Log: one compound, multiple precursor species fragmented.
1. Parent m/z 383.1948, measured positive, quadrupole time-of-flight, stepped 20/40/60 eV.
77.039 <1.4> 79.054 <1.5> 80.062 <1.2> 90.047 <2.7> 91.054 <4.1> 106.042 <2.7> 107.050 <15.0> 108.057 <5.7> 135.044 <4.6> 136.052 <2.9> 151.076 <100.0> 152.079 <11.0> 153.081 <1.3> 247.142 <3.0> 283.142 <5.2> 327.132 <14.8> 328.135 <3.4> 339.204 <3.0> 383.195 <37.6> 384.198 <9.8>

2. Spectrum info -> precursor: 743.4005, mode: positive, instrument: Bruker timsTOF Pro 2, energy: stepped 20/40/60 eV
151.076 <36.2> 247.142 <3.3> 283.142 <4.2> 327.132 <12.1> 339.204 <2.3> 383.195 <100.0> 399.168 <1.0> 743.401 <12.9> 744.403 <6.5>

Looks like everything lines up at 360.2056 from 383.1948 as [M+Na]+; 360.2056 from 743.4005 as [2M+Na]+ neutral.
{"formula": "C20H28N2O4", "fragments": "from the [M+Na]+ precursor, 327.132 C16H20N2NaO4+; 283.142 C15H20N2NaO2+; 151.076 C9H11O2+; 135.044 C8H7O2+; 107.050 C7H7O+", "smiles": "COc1ccc(COC(=O)c2cc(C(C)C)n(C(C)(C)C)n2)cc1OC", "name": "(3,4-dimethoxyphenyl)methyl 1-tert-butyl-5-(propan-2-yl)-1H-pyrazole-3-carboxylate"}
